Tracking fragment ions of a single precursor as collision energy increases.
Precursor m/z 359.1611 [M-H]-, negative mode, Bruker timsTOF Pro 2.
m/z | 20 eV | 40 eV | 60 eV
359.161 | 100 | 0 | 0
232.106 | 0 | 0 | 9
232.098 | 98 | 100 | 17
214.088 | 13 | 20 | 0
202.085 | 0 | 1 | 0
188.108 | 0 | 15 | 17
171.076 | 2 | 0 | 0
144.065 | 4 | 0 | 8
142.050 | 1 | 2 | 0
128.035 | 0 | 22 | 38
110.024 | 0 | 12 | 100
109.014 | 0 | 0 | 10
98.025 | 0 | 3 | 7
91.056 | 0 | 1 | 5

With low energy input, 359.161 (C19H23N2O5-) is the prominent product ion; with high energy input, 110.024 (C5H4NO2-) is.
fragments: 214.088 C13H12NO2-; 188.108 C12H14NO-; 128.035 C5H6NO3-; 110.024 C5H4NO2-
formula: C19H24N2O5
smiles: O=C(O)CC1CN(C(=O)C2CC(=O)N(CCc3ccccc3)C2)CCO1
name: 2-{4-[5-oxo-1-(2-phenylethyl)pyrrolidine-3-carbonyl]morpholin-2-yl}acetic acid
